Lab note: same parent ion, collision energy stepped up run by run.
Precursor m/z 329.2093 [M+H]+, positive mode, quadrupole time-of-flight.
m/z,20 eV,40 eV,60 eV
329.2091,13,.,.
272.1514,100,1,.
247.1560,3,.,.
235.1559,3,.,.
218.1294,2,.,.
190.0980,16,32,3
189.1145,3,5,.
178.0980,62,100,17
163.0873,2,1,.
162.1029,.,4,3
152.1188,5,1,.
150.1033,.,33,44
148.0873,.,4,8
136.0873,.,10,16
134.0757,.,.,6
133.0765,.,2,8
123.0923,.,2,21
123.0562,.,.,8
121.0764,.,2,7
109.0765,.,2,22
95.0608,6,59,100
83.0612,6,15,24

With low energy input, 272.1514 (C14H18N5O+) is the prominent product ion; with high energy input, 95.0608 (C5H7N2+) is.
Base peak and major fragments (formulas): 272.1514 C14H18N5O+; 190.0980 C10H12N3O+; 178.0980 C9H12N3O+; 150.1033 C8H12N3+; 136.0873 C7H10N3+; 123.0923 C7H11N2+; 109.0765 C6H9N2+; 95.0608 C5H7N2+. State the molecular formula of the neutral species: C17H24N6O. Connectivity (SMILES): Cc1c[nH]nc1CNC1CCC(=O)N(C2CC2)C1c1nccn1C. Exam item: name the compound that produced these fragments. (5R,6R)-1-cyclopropyl-6-(1-methyl-1H-imidazol-2-yl)-5-{[(4-methyl-1H-pyrazol-3-yl)methyl]amino}piperidin-2-one.
